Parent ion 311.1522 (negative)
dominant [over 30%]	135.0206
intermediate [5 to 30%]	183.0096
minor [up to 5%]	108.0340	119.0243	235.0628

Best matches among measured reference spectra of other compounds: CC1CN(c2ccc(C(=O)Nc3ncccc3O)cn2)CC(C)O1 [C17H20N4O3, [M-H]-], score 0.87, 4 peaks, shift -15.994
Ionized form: [M-H]-
Molecular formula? C17H20N4O2
What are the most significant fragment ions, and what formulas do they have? 235.0628 C13H7N4O-, 135.0206 C6H3N2O2-, 119.0243 C6H3N2O-, 108.0340 C5H4N2O-
Groups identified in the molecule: amide; pyridine
Putative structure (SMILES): O=C(Nc1cnccc1O)c1ccc(N2CCCCCC2)nc1
State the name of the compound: 6-(azepan-1-yl)-N-(4-hydroxypyridin-3-yl)pyridine-3-carboxamide
MS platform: Bruker timsTOF Pro 2
Energy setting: 60 eV
Collision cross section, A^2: 182.9
